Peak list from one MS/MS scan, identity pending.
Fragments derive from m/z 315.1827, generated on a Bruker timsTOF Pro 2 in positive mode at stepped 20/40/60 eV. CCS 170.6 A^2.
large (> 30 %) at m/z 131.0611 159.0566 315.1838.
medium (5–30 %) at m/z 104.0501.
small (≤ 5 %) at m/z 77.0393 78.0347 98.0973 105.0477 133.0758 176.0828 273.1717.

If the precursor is [M+H]+, then M = 315.1827 - 1.0073 = 314.1754 Da.
Considering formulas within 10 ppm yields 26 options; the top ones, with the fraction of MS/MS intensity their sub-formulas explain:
C8H24FN8O2P +3.3 ppm, 68%
C17H22N4O2 +3.7 ppm, 97%
C12H23ClN8 +6.4 ppm, 77%
Looks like C17H22N4O2 is the answer: fragments fit, +3.7 ppm, RDBE 9.
Can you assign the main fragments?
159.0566 C9H7N2O+, loss of C8H16N2O
131.0611 C8H7N2+, loss of C9H16N2O2
104.0501 C7H6N+, loss of C10H17N3O2
Our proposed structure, CC(=O)N1CCC(CNC(=O)c2ccn3c(C)cnc3c2)CC1, matches the formula C17H22N4O2.
